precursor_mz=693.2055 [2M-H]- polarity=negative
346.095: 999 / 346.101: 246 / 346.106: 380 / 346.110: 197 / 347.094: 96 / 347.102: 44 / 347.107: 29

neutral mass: 347.1052
formula: C15H17N5O3S
precursor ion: C30H33N10O6S2-
instrument: Bruker timsTOF Pro 2
collision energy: 20 eV
ccs: 247.4
